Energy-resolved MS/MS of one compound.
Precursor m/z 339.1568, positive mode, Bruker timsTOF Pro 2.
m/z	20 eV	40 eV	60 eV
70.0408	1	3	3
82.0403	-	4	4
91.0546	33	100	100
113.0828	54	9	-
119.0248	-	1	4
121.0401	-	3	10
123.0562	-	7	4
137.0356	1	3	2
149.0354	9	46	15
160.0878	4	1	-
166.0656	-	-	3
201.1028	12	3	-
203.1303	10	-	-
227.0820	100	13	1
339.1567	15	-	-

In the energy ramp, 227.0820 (C13H11N2O2+) starts as the base peak and 91.0546 (C7H7+) ends as it.
- Fragmented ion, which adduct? [M+H]+
- Fragment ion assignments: 227.0820 C13H11N2O2+, 201.1028 C12H13N2O+, 149.0354 C7H5N2O2+, 113.0828 C4H9N4+, 91.0546 C7H7+
- Which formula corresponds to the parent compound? C17H18N6O2
- What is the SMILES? CN(Cc1nnc[nH]1)C(=O)Nc1ccnc(OCc2ccccc2)c1
